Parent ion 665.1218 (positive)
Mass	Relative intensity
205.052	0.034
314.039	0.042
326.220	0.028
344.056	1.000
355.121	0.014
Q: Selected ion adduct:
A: [2M+Na]+
Q: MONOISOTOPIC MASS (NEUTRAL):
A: 321.0671
Q: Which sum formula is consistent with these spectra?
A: C15H15NO5S
Q: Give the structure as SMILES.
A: COc1ccc(S(=O)(=O)Nc2ccc(C(=O)O)cc2)c(C)c1
Q: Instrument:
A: Bruker timsTOF Pro 2
Q: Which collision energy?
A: 20/40/60 eV combined
Q: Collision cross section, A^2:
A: 258.6
